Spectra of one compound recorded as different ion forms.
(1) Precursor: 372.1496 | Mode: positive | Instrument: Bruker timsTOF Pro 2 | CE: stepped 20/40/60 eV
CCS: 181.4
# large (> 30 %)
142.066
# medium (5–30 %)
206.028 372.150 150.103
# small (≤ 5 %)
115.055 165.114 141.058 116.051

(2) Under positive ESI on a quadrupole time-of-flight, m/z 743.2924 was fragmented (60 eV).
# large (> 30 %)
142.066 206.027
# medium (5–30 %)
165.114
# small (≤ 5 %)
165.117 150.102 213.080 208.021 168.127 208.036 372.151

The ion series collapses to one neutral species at 371.1423 from 372.1496 as [M+H]+, 371.1426 from 743.2924 as [2M+H]+.
1. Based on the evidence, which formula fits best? C18H21N5O2S
2. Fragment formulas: from the [2M+H]+ precursor, 206.027 C10H8NO2S+, 165.114 C8H13N4+, 150.102 C8H12N3+, 142.066 C10H8N+
3. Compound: N-{2-ethyl-5H,6H,7H,8H-[1,2,4]triazolo[1,5-a]pyridin-8-yl}-1-(quinolin-8-yl)methanesulfonamide
4. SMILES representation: CCc1nc2n(n1)CCCC2NS(=O)(=O)Cc1cccc2cccnc12
